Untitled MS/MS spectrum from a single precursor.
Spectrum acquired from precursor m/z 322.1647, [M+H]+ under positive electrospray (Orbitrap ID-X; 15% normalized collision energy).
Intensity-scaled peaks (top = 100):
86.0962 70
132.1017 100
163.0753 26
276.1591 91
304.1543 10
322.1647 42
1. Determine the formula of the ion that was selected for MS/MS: C17H24NO5+
2. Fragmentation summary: 304.1543 C17H22NO4+; 276.1591 C16H22NO3+; 163.0753 C10H11O2+; 132.1017 C6H14NO2+; 86.0962 C5H12N+
3. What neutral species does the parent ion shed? H2O (water) to 304.1543, CH2O2 (formic acid (or H2O + CO)) to 276.1591
4. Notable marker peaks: 86.0962 = leucine/isoleucine immonium
5. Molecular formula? C17H23NO5
6. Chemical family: Organic acids and derivatives > Carboxylic acids and derivatives
7. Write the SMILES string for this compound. CCC(C)C(NC(=O)Cc1ccc2c(c1)OCCCO2)C(=O)O
